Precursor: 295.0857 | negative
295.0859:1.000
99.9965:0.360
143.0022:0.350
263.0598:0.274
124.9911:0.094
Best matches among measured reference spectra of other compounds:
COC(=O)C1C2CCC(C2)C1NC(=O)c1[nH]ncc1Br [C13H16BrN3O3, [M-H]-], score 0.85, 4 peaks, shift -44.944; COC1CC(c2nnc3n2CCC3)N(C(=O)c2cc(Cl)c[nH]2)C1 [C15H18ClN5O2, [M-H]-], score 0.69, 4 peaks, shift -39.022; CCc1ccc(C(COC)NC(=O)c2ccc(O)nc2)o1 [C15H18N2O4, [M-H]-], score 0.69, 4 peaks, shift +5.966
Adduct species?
[M-H]-
Candidate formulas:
C14H17ClN2O3 (+0.7 ppm), C12H13FN4O4 (+3.0 ppm), C12H21FO3S2 (+4.6 ppm), C7H14ClFN8O2 (+5.9 ppm), C20H12N2O (-6.7 ppm); 39 CHNOPSFCl formulas within 10 ppm
Candidate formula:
C14H17ClN2O3
Annotate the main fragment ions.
263.0598 C13H12ClN2O2-, 143.0022 C5H4ClN2O-, 99.9965 C4H3ClN-
Inferred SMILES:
COC(=O)C1C2CCC(C2)C1NC(=O)c1cc(Cl)c[nH]1
Instrument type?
Bruker timsTOF Pro 2
Energy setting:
stepped 20/40/60 eV
CCS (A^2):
168.6
